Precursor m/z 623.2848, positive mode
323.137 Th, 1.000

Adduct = [2M+Na]+
Neutral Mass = 300.1474
Formula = C17H20N2O3
Precursor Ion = C34H40N4NaO6+
Rdbe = 9
Instrument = Bruker timsTOF Pro 2
Collision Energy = 20 eV
Ccs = 239.8
